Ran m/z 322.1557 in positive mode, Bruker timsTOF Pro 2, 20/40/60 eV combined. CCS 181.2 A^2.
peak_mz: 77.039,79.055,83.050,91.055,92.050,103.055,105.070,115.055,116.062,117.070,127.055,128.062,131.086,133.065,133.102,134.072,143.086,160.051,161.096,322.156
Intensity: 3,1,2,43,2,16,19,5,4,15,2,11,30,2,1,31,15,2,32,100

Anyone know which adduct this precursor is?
[M+H]+
What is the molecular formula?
C19H19N3O2
Product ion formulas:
161.096 C11H13O+, 143.086 C11H11+, 134.072 C7H8N3+, 131.086 C10H11+, 117.070 C9H9+, 105.070 C8H9+, 103.055 C8H7+, 91.055 C7H7+
Which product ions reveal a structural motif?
77.039 = phenyl
2D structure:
O=C(Nc1nc2ccccc2[nH]1)C1(c2ccccc2)CCOCC1
